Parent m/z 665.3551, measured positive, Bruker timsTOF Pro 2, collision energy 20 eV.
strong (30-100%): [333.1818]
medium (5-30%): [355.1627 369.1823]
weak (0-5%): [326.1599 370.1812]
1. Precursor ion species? [2M+H]+
2. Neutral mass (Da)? 332.1736
3. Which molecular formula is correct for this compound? C18H24N2O4
4. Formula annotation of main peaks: 333.1818 C18H25N2O4+
5. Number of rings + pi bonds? 8
